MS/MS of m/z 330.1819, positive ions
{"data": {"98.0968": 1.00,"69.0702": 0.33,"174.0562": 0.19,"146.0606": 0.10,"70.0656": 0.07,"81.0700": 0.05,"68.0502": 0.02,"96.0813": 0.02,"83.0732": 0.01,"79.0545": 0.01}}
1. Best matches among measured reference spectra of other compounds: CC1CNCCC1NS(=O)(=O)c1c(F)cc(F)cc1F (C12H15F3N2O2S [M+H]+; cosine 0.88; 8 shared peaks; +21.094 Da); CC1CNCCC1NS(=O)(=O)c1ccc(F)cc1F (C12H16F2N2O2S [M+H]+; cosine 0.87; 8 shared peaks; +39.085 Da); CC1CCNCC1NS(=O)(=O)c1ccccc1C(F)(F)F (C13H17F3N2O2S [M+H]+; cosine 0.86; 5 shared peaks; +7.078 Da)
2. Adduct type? [M+H]+
3. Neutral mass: 329.1739
4. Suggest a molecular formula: C18H23N3O3
5. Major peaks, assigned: 174.0562 C10H8NO2+, 98.0968 C6H12N+, 69.0702 C5H9+
6. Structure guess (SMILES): COc1ccc(-c2cc(C(=O)N(C)C3CCNCC3C)on2)cc1
7. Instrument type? Bruker timsTOF Pro 2
8. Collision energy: 40 eV
9. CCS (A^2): 188.8
